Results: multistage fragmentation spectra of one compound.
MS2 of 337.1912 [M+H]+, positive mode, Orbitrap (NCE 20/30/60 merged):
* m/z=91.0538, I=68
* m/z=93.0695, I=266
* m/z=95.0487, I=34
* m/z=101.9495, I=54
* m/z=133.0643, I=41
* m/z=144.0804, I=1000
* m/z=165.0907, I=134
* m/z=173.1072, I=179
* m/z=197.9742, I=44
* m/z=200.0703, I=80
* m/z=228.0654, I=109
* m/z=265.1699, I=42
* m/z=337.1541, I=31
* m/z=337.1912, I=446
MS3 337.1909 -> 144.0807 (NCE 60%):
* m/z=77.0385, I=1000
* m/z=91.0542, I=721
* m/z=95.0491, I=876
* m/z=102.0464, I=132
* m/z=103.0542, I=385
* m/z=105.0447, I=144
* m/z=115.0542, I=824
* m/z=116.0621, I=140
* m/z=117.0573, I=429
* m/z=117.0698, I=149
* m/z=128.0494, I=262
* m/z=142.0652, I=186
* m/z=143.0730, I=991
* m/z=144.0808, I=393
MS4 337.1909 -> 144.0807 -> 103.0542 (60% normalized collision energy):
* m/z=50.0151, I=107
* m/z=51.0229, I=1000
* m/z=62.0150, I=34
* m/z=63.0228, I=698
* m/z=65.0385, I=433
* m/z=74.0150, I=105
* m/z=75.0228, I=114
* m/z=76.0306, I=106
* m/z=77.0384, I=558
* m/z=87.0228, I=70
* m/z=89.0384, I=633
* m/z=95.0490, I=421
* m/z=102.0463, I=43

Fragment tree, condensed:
C21H25N2O2+ -(C11H15NO2)-> C10H10N+ -(C2H3N)-> C8H7+
Formula	C21H24N2O2
Class	Alkaloids and derivatives > Ibogan-type alkaloids
Name	Catharanthine
Smiles	CCC1=CC2CN3CCc4c([nH]c5ccccc45)C(C(=O)OC)(C2)C13
